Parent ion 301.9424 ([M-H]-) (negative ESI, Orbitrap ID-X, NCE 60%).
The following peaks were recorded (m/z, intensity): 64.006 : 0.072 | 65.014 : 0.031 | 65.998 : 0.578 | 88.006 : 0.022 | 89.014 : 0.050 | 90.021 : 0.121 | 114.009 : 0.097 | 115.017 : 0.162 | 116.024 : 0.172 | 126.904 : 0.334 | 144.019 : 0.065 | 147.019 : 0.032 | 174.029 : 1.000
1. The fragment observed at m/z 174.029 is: C8H4N3O2-
2. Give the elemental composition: C8H6IN3O2
3. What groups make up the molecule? ester, methoxy, pyridine, pyrazole
4. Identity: METHYL 3-IODO-1H-PYRAZOLO[3,4-B]PYRIDINE-5-CARBOXYLATE
5. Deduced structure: COC(=O)c1cnc2n[nH]c(I)c2c1
